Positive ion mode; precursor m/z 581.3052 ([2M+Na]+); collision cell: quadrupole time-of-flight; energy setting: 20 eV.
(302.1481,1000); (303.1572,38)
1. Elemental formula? C14H21N3O3
2. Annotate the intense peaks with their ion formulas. 302.1481 C14H21N3NaO3+
